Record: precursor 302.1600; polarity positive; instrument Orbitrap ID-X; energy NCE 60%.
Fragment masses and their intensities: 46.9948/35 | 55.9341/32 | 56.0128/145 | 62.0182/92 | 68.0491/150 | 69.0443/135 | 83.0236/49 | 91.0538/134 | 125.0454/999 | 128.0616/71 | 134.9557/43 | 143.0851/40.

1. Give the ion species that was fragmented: [M+H]+
2. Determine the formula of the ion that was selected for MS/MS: C15H20N5O2+
3. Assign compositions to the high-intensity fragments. 143.0851 C11H11+, 128.0616 C10H8+, 125.0454 C4H5N4O+, 91.0538 C7H7+, 83.0236 C3H3N2O+, 69.0443 C3H5N2+, 68.0491 C4H6N+, 56.0128 C2H2NO+
4. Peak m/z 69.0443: C3H5N2+
5. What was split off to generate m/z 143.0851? C4H9N5O2
6. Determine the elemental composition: C15H19N5O2
7. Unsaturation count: 9
8. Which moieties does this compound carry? alcohol; urea; benzene ring; pyrrolidine
9. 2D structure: Cn1nncc1NC(=O)N1CC(O)C(Cc2ccccc2)C1
10. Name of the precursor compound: rac-(3R,4S)-3-benzyl-4-hydroxy-N-(1-methyl-1H-1,2,3-triazol-5-yl)pyrrolidine-1-carboxamide
